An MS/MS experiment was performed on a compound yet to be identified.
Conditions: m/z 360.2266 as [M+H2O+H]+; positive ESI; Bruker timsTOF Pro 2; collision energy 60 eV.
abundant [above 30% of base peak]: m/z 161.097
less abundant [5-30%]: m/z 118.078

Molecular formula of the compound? C20H27N3O2
Structure, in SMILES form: COc1ccccc1C1(CNC(=O)Cc2c(C)nn(C)c2C)CCC1
